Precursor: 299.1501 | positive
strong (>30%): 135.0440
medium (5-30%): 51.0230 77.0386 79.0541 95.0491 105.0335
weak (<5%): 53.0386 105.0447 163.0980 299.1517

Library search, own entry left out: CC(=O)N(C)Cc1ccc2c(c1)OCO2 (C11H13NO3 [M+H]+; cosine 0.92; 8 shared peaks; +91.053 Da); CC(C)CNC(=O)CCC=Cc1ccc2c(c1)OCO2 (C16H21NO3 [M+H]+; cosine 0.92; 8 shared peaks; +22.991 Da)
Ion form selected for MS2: [M+H]+
Possible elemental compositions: C16H18N4O2 (-0.5 ppm), C13H22ClF3N2 (+1.6 ppm), C9H18N10S (-2.8 ppm), C15H22O6 (+4.0 ppm), C13H24F2O3S (+4.7 ppm); 16 CHNOPSFCl formulas within 5 ppm
So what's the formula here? C16H18N4O2
Best-matching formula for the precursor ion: C16H19N4O2+
Structural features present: tertiary amine, benzene ring, piperazine, pyrimidine
Tentative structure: c1cnc(N2CCN(Cc3ccc4c(c3)OCO4)CC2)nc1
Proper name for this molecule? piribedil
Which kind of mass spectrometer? Orbitrap ID-X, MSn scans merged into one pseudo-MS2
Energy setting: NCE 15/20/30/40/60 merged
